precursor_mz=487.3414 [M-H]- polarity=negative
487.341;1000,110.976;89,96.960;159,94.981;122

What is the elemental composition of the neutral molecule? C30H48O5
MS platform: Orbitrap ID-X
Which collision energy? NCE 20%
